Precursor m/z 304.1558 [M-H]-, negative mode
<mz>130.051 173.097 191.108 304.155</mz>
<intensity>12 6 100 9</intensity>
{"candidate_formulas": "C17H23NO4 (+1.2 ppm), C15H28FNS2 (-5.4 ppm), C12H23F4NO3 (+5.5 ppm), C18H24FNS (+5.7 ppm), C14H27NO4S (-9.8 ppm); 18 CHNOPSFCl formulas within 10 ppm", "formula": "C17H23NO4", "precursor_ion": "C17H22NO4-", "smiles": "O=C(O)C1COCCN1C(=O)CCCCc1ccc(C)cc1", "instrument": "Bruker timsTOF Pro 2", "collision_energy": "20/40/60 eV combined", "ccs": "178.6"}
